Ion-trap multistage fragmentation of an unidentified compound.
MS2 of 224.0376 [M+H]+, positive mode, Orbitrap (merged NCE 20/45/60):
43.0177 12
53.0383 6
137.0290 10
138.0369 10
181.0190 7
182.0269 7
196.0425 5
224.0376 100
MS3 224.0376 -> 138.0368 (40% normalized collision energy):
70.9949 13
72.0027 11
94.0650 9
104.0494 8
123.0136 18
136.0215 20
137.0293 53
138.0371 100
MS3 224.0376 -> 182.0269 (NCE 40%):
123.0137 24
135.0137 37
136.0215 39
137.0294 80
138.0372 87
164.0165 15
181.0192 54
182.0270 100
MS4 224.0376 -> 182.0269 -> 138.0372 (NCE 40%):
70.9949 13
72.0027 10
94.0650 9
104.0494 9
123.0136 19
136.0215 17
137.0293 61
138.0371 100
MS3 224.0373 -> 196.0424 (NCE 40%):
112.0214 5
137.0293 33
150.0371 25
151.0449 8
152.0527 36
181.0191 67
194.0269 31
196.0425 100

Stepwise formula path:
C10H10NO3S+ -(C3H2O3)-> C7H8NS+
C10H10NO3S+ -(C2H2O)-> C8H8NO2S+ -(CO2)-> C7H8NS+
C10H10NO3S+ -(CO)-> C9H10NO2S+
Formula	C10H9NO3S
Smiles	Cc1ccc(-c2nc(C)c(C(=O)O)s2)o1
